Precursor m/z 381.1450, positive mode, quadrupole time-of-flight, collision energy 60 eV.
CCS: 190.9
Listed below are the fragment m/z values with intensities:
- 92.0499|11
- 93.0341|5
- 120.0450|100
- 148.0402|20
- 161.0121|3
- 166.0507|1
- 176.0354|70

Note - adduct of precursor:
[M+H]+
Which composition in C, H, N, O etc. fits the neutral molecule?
C21H20N2O5
Translate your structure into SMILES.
COC(=O)C1CN(C(=O)c2cccc3c2oc(=O)n3C)CC1c1ccccc1
